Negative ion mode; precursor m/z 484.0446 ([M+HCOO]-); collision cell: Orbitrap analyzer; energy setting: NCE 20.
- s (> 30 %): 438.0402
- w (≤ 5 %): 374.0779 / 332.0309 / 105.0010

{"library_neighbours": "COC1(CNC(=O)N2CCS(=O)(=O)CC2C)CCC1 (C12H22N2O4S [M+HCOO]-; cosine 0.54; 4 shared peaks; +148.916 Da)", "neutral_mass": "439.0472", "formula": "C18H15F2N3O4S2", "fragments": "438.0402 C18H14F2N3O4S2-; 374.0779 C18H14F2N3O2S-; 332.0309 C15H8F2N3O2S-", "smiles": "c1cc(C(=O)NC2CC(C)S(=O)(=O)c3sccc32)ccc1-c1noc(C(F)F)n1"}
